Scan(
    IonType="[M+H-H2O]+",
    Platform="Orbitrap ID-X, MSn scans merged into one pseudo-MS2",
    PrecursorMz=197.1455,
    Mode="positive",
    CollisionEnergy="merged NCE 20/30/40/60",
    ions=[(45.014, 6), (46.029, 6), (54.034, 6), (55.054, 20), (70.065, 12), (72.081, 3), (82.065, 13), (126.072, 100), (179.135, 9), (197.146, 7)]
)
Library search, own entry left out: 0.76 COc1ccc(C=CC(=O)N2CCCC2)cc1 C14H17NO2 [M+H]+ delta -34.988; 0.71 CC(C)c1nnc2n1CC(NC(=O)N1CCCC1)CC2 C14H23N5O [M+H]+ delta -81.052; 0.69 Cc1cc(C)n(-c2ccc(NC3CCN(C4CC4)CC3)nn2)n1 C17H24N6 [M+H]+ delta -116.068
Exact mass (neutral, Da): 214.1489
Give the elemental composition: C9H19BN2O3
Major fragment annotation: 179.135 C9H16BN2O+, 126.072 C5H9BNO2+, 82.065 C5H8N+, 70.065 C4H8N+, 55.054 C4H7+, 54.034 C3H4N+, 45.014 BH2O2+
Compound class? Organic acids and derivatives > Carboxylic acids and derivatives > Amino acids, peptides, and analogues
List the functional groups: amide; primary amine; pyrrolidine
Structural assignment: CC(C)C(N)C(=O)N1CCCC1B(O)O
Record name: Talabostat
